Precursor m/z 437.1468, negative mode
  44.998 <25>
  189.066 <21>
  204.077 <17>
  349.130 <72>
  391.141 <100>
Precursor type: [M+HCOO]-. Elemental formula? C21H20N4O4. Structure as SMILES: COc1ccccc1NC(=O)Cc1noc(C2Cc3ccccc3N2C(C)=O)n1. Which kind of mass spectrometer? Orbitrap ID-X. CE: NCE 20.
